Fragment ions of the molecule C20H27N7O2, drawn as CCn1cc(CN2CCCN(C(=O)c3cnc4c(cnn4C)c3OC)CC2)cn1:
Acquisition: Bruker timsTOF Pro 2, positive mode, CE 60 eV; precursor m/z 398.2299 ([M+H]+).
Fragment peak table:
- <5%: 132.056 175.038
- 5-30%: 190.062
- >30%: 81.045 109.076
CCS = 195.8
